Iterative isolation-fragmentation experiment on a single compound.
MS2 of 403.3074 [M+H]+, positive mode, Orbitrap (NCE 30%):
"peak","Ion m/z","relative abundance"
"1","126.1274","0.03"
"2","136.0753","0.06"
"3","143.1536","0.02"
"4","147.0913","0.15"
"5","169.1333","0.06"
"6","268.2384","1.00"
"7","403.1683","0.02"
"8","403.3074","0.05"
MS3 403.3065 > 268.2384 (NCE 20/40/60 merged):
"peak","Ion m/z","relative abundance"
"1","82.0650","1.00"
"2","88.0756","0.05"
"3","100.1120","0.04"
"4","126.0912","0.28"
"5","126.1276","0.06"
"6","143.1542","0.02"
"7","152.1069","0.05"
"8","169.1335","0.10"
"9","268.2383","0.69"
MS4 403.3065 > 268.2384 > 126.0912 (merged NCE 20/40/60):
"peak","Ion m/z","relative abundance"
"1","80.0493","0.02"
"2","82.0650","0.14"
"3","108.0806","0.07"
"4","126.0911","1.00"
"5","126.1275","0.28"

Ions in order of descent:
C23H39N4O2+ -(C8H9NO)-> C15H30N3O+ -(C8H18N2)-> C7H12NO+
1. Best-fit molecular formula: C23H38N4O2
2. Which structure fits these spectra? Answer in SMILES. Cc1[nH]c(C(=O)N2CCC(CC(=O)NCCN3CCCCCC3)CC2)c(C)c1C
